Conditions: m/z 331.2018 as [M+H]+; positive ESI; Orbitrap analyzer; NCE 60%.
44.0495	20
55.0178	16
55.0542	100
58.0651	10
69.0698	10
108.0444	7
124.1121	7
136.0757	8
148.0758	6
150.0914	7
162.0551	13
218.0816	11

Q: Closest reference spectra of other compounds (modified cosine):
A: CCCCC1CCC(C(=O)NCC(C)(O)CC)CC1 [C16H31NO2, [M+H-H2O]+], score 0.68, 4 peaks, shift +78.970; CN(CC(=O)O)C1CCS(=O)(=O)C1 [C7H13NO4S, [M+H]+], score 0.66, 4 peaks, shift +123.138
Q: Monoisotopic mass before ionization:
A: 330.1943
Q: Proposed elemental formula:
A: C19H26N2O3
Q: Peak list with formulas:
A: 218.0816 C12H12NO3+, 162.0551 C9H8NO2+, 136.0757 C8H10NO+, 69.0698 C5H9+, 58.0651 C3H8N+, 55.0542 C4H7+, 55.0178 C3H3O+, 44.0495 C2H6N+
Q: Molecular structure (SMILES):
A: CCOc1ccc(N2C(=O)CC(N3CCCCC3CC)C2=O)cc1
